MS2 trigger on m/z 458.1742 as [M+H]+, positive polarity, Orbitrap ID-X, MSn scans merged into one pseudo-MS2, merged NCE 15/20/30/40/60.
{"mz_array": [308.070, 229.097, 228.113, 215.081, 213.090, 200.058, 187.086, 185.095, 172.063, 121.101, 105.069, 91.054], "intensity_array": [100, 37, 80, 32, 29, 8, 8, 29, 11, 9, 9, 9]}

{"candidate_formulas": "C13H31ClF2N5O6P (+0.2 ppm), C18H25ClF5N5O (+0.3 ppm), C23H27N3O5S (-0.5 ppm), C15H29ClFN7O4S (-1.1 ppm); 115 CHNOPSFCl formulas within 5 ppm", "formula": "C23H27N3O5S", "precursor_ion": "C23H28N3O5S+", "smiles": "COc1ccc(-c2ccc(=O)n(CCNS(=O)(=O)c3cc(C)c(OC)c(C)c3C)n2)cc1"}
